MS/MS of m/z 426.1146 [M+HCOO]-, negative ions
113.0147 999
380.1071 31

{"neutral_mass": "381.1159", "candidate_formulas": "C11H20ClN7O6 (+0.1 ppm), C17H20FN3O4S (+1.4 ppm), C14H21F2N3O5S (-1.6 ppm), C9H20Cl2F3N9 (-1.8 ppm); 61 CHNOPSFCl formulas within 5 ppm", "formula": "C17H20FN3O4S", "precursor_ion": "C18H21FN3O6S-", "fragments": "380.1071 C17H19FN3O4S-", "smiles": "COc1cccc(S(=O)(=O)NC2CCC(Oc3ncc(F)cn3)CC2)c1", "instrument": "Orbitrap ID-X", "collision_energy": "NCE 20%"}
